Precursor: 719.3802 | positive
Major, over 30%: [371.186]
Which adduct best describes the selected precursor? [2M+Na]+
What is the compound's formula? C21H24N4O
Composition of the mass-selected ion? C42H48N8NaO2+
Total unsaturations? 12
MS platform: Bruker timsTOF Pro 2
Which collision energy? 40 eV
CCS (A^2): 276.6
